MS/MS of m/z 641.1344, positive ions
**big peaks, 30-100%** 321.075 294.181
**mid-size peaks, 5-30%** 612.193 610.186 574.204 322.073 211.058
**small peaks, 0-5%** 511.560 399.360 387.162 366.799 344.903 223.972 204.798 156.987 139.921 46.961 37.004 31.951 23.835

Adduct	[2M+H]+
Neutral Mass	320.0642
Formula	C12H14F2N2O4S
Smiles	Cc1c(C(=O)N2CC(O)(C(F)F)C2)cccc1S(N)(=O)=O
Instrument	Bruker timsTOF Pro 2
Collision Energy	stepped 20/40/60 eV
Ccs	227.7
